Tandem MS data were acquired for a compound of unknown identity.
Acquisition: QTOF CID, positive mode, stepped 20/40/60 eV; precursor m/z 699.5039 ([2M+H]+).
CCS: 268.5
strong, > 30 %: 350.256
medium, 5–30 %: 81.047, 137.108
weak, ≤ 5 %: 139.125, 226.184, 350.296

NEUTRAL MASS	349.2478
PRECURSOR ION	C36H63N10O4+
FRAGMENTS	350.256 C18H32N5O2+; 137.108 C8H13N2+; 81.047 C4H5N2+
FORMULA	C18H31N5O2
RDBE	6
GROUPS	amide, methoxy, secondary amine, tertiary amine, piperazine, pyrrolidine, pyrazole
NAME	1-[(1-tert-butyl-1H-pyrazol-4-yl)methyl]-4-[(2R,4S)-4-methoxypyrrolidine-2-carbonyl]piperazine
SMILES	COC1CNC(C(=O)N2CCN(Cc3cnn(C(C)(C)C)c3)CC2)C1
